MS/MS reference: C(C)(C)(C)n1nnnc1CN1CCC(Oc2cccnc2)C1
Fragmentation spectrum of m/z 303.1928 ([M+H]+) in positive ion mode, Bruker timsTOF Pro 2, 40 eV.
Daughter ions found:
Product m/z  Rel. Int.
70.066  0.08
82.066  0.11
83.073  0.18
96.045  0.09
120.045  0.04
124.088  0.06
152.093  0.04
165.103  0.10
177.103  1.00
